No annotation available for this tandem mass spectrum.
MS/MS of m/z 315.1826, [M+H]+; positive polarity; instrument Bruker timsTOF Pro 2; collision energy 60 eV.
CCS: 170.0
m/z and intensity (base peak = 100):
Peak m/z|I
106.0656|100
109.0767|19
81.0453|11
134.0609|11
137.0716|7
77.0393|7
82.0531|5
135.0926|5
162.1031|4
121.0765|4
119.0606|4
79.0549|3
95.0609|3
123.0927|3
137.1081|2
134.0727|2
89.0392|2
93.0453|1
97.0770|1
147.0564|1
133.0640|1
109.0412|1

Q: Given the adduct [M+H]+, what is the neutral mass? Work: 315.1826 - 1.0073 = 314.1753 Da.
Formula: C17H22N4O2, +3.3 ppm, RDBE 9 (one of 27 candidates at 10 ppm).
Main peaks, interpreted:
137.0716 C7H9N2O+, loss of C10H14N2O
134.0609 C8H8NO+, loss of C9H15N3O
109.0767 C6H9N2+, loss of C11H14N2O2
106.0656 C7H8N+, loss of C10H15N3O2
82.0531 C4H6N2+, loss of C13H17N2O2
81.0453 C4H5N2+, loss of C13H18N2O2
77.0393 C6H5+, loss of C11H18N4O2; phenyl
The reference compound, CCn1ccnc1C1OCCC1NCc1ccc(C(N)=O)cc1, has the formula C17H22N4O2.
